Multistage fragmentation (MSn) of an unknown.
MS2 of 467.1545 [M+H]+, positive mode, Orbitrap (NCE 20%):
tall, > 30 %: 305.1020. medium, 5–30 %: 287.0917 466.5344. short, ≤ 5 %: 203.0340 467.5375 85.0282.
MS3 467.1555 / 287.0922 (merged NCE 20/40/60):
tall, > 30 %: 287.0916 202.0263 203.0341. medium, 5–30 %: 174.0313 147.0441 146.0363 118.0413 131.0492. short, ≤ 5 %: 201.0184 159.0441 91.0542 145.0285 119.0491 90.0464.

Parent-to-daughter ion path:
C22H27O11+, minus C6H12O6 gives C16H15O5+
- Give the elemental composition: C22H26O11
- Connectivity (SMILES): CC(C)(OC1OC(CO)C(O)C(O)C1O)C(O)COc1c2ccoc2cc2oc(=O)ccc12
